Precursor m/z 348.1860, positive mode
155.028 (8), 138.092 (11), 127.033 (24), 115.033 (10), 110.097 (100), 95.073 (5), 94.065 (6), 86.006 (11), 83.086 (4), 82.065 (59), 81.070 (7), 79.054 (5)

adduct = [M+H]+
candidate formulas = C17H25N5OS (+2.1 ppm), C22H22FN3 (-3.0 ppm), C9H21F4N9O (-5.2 ppm), C17H22FN5O2 (+8.6 ppm); 35 CHNOPSFCl formulas within 10 ppm
formula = C17H25N5OS
fragments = 127.033 C5H7N2S+, 110.097 C7H12N+, 82.065 C5H8N+
groups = amide, tertiary amine, piperidine, pyrazole, thiazole
name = 2-{2-[(3,5-dimethyl-1H-pyrazol-1-yl)methyl]piperidin-1-yl}-N-methyl-N-(1,3-thiazol-2-yl)acetamide
smiles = Cc1cc(C)n(CC2CCCCN2CC(=O)N(C)c2nccs2)n1
instrument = Bruker timsTOF Pro 2
collision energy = 60 eV
ccs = 181.0
